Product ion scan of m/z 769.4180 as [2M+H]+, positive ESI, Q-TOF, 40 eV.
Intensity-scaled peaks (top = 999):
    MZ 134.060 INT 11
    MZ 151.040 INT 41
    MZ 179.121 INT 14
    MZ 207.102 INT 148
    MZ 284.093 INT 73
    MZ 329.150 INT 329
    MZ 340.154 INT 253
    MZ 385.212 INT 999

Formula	C22H28N2O4
Groups	amide; methoxy; benzene ring
Smiles	CCNC(=O)c1ccc(C)c(NC(=O)c2ccc(OC)cc2OCC(C)C)c1
